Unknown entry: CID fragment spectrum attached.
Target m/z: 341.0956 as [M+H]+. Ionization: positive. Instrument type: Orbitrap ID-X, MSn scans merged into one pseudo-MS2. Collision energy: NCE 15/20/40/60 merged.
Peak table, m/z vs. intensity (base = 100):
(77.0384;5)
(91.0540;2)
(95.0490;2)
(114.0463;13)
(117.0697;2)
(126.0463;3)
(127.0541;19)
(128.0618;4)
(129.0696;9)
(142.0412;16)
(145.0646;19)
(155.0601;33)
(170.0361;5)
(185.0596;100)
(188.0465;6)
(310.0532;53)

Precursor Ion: C18H17N2O3S+
Neutral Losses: CH5N (methylamine) to 310.0532
Diagnostic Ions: 77.0384 = phenyl
Formula: C18H16N2O3S
Smiles: CNC(=O)c1ccsc1NC(=O)c1cc2ccccc2cc1OC
